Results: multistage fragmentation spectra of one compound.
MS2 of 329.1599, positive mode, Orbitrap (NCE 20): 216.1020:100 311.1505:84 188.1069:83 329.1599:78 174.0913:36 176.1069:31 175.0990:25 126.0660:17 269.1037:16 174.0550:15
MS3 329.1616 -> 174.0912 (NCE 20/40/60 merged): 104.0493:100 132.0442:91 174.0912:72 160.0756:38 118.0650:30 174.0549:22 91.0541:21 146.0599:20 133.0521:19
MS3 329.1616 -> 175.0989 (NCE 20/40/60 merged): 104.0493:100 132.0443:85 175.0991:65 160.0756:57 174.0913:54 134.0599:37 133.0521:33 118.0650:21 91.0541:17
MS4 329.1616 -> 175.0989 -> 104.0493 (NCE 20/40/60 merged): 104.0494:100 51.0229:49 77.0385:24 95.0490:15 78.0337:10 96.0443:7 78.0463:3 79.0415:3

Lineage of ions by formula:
C17H21N4O3+ -(C6H9N3O2)-> C11H12NO+
Question: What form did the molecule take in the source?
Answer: [M+H]+
Question: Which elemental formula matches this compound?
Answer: C17H20N4O3
Question: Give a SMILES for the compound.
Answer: Cc1noc(CNC(=O)COc2cccc3c2ccn3C(C)C)n1
Question: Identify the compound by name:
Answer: 2-[(1-isopropyl-1H-indol-4-yl)oxy]-N-[(3-methyl-1,2,4-oxadiazol-5-yl)methyl]acetamide
